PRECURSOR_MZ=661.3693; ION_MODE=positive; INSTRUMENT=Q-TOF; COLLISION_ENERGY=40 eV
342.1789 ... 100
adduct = [2M+Na]+
neutral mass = 319.1896
formula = C17H25N3O3
fragments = 342.1789 C17H25N3NaO3+
